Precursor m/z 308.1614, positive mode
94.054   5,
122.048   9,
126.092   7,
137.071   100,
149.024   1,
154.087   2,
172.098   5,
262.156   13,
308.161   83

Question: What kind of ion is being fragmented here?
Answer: [M+H]+
Question: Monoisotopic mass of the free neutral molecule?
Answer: 307.1532
Question: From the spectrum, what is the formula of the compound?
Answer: C15H21N3O4
Question: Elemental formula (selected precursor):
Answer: C15H22N3O4+
Question: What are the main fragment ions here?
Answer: 262.156 C14H20N3O2+, 137.071 C7H9N2O+, 122.048 C6H6N2O+
Question: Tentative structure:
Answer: CC(C)c1cc(C(=O)N2CC3COCCC3(C(=O)O)C2)n[nH]1
Question: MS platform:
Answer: Bruker timsTOF Pro 2
Question: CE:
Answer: 20/40/60 eV combined
Question: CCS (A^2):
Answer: 173.1
